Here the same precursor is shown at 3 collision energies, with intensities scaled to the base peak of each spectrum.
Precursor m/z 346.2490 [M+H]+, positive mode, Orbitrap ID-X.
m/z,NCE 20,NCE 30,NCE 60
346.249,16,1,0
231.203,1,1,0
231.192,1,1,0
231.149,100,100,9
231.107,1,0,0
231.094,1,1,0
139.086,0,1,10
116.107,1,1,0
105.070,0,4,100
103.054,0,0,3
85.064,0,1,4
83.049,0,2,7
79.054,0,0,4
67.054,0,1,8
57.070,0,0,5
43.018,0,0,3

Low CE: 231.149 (C14H19N2O+) most intense. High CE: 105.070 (C8H9+) most intense.
1. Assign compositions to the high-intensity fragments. 231.149 C14H19N2O+; 139.086 C7H11N2O+; 105.070 C8H9+
2. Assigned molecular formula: C20H31N3O2
3. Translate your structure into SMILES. CN(C(=O)NCC1CCN(CCc2ccccc2)C1)C1CCOCC1
